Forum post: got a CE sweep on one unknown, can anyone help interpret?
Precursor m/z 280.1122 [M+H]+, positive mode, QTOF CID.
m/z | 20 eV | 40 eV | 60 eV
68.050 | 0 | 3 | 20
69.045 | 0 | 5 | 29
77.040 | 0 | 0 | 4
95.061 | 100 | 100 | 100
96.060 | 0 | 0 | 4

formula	C13H17N3O2S
smiles	CCc1ccccc1S(=O)(=O)NC(C)c1cc[nH]n1
name	2-ethyl-N-[1-(1H-pyrazol-3-yl)ethyl]benzene-1-sulfonamide
